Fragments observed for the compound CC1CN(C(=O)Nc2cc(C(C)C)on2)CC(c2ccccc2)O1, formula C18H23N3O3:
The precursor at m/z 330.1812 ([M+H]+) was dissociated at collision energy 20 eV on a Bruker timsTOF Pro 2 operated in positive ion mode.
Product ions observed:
105.0704:3[C8H9+] 121.0655:5[C8H9O+] 127.0871:9[C6H11N2O+] 153.0663:26[C7H9N2O2+] 160.1125:55[C11H14N+] 178.1231:100[C11H16NO+] 204.1024:29[C12H14NO2+] 210.1241:32[C10H16N3O2+] 312.1706:5[C18H22N3O2+] 330.1816:66[C18H24N3O3+]
CCS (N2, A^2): 186.9
